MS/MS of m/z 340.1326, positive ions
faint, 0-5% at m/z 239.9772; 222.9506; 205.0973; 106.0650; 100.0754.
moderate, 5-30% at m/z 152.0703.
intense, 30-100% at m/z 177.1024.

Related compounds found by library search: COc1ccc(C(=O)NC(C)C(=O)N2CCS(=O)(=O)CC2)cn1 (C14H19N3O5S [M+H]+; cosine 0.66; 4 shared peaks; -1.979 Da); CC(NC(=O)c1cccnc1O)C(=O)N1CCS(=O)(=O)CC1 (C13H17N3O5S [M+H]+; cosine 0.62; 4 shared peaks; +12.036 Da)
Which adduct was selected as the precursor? [M+H]+
Monoisotopic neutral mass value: 339.1253
Formulas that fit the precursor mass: C15H21N3O4S (+0.1 ppm), C14H23ClFNO5 (+1.3 ppm), C16H14FN7O (+2.8 ppm), C9H22N7O3PS (+3.2 ppm), C12H19F2N3O6 (+3.3 ppm); 30 CHNOPSFCl formulas within 5 ppm
Chemical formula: C15H21N3O4S
Interpreted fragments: 205.0973 C11H13N2O2+; 177.1024 C10H13N2O+; 152.0703 C8H10NO2+
Can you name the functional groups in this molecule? amide, sulfone, pyridine
Propose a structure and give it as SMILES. CCc1cccnc1C(=O)NC(C)C(=O)N1CCS(=O)(=O)CC1
Instrument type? Orbitrap ID-X
Energy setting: NCE 30%
